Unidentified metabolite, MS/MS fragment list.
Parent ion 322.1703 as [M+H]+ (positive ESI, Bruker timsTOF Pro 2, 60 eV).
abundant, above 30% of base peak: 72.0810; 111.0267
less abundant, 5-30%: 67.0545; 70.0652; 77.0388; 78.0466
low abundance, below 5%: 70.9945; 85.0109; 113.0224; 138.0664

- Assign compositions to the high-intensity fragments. 111.0267 C6H7S+, 72.0810 C4H10N+, 70.0652 C4H8N+
- Proposed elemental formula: C15H23N5OS
- Enter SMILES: Cc1ccc(CN(C)C(=O)Nc2cnn(CCN(C)C)c2)s1
